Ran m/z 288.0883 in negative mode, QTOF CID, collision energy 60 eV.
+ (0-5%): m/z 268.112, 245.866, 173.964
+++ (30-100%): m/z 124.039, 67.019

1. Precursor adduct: [M-H]-
2. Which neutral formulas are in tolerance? C6H17F2N7S2 (+0.3 ppm), C15H15NO5 (+1.9 ppm), C7H20ClN5O3S (-6.8 ppm), C8H20FN3O3S2 (+8.9 ppm), C12H19NO5S (-9.7 ppm); 33 CHNOPSFCl formulas within 10 ppm
3. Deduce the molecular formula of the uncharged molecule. C15H15NO5
4. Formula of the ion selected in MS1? C15H14NO5-
5. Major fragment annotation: 124.039 C6H6NO2-; 67.019 C4H3O-
6. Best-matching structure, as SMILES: CN(Cc1ccc(OCC(=O)O)cc1)C(=O)c1ccoc1
